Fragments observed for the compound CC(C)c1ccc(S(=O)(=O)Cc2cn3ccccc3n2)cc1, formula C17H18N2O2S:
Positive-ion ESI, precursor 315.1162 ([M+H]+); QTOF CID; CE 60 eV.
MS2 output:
78.034=15
79.041=14
104.049=3
105.045=46
131.061=96
132.068=100
